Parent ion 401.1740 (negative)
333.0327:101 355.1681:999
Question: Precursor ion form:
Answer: [M+HCOO]-
Question: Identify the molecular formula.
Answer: C18H21FN6O
Question: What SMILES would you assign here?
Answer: OCCNc1nc(NC2CCCC2)nc2c1cnn2-c1ccc(F)cc1
Question: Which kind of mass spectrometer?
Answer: Orbitrap ID-X
Question: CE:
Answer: NCE 15
